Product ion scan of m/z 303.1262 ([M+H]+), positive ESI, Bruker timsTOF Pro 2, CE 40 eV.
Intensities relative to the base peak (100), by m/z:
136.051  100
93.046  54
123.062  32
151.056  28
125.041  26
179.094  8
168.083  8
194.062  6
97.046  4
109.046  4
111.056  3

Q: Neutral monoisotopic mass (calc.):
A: 302.1179
Q: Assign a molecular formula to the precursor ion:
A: C15H16FN4O2+
Q: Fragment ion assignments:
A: 194.062 C10H9FNO2+; 168.083 C9H11FNO+; 151.056 C9H8FO+; 125.041 C7H6FO+; 123.062 C8H8F+
Q: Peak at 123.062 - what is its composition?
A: C8H8F+
Q: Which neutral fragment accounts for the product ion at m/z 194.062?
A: C5H7N3
Q: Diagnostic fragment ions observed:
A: 109.046 = fluorobenzyl
Q: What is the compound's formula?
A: C15H15FN4O2
Q: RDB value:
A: 10
Q: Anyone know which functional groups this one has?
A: urea; benzene ring; pyrimidine; aryl fluoride
Q: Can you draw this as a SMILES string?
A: O=C(NCc1ncccn1)N1CCOc2cc(F)ccc2C1
